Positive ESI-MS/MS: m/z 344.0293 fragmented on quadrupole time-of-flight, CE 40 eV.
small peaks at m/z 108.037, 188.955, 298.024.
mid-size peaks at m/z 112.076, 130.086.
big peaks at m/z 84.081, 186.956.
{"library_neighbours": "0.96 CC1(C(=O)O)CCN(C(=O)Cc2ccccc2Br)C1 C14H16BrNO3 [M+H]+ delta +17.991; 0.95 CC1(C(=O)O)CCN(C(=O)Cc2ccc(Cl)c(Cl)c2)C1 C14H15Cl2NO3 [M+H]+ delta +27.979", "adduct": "[M+H]+", "formula": "C14H15BrFNO3", "smiles": "CC1(C(=O)O)CCN(C(=O)Cc2ccc(F)c(Br)c2)C1"}
